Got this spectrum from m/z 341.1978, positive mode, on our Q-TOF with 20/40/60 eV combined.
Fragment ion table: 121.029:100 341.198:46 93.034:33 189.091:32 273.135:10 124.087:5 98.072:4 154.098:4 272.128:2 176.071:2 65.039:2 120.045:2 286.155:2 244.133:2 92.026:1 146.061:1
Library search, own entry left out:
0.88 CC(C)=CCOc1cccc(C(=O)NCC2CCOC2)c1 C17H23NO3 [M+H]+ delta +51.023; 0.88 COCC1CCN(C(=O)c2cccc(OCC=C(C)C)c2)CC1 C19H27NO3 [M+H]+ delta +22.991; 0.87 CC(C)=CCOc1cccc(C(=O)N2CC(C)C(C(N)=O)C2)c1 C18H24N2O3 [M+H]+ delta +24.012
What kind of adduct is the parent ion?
[M+H]+
Theoretical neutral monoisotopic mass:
340.1899
What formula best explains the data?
C19H24N4O2
Key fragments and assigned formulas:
189.091 C12H13O2+; 121.029 C7H5O2+; 93.034 C6H5O+
Substructures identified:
amide, benzene ring, prenyl
SMILES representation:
CC(C)=CCOc1cccc(C(=O)N2CC(n3nc(C)nc3C)C2)c1
